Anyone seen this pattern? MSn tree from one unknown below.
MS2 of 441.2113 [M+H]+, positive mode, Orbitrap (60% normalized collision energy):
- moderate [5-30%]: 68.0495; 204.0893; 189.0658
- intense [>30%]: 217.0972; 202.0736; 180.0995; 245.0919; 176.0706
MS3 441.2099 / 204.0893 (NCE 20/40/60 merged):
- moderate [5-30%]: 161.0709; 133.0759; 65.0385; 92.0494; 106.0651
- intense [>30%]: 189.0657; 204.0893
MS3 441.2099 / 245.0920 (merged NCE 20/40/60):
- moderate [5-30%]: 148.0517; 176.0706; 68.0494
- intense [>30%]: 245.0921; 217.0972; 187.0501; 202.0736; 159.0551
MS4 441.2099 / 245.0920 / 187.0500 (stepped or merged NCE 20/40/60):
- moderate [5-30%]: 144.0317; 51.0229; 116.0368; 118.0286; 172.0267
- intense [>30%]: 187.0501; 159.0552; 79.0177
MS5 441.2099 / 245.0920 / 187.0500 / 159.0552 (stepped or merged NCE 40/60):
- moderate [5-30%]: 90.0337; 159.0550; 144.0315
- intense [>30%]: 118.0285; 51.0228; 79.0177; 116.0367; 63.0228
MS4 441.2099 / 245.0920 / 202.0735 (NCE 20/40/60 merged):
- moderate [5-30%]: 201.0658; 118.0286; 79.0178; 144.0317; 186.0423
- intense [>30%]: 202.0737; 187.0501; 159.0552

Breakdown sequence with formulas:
C21H28F3N4O3+, minus C10H16F3N2O gives C11H12N2O2+
C21H28F3N4O3+, minus C8H15F3N2 gives C13H13N2O3+, minus C3H6O gives C10H7N2O2+, minus CO gives C9H7N2O+
C21H28F3N4O3+, minus C8H15F3N2 gives C13H13N2O3+, minus C2H3O gives C11H10N2O2+
{"formula": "C21H27F3N4O3", "smiles": "COc1ccc(OC)c(-c2cc(C(=O)NCC3CCN(CC(F)(F)F)CC3)n(C)n2)c1"}
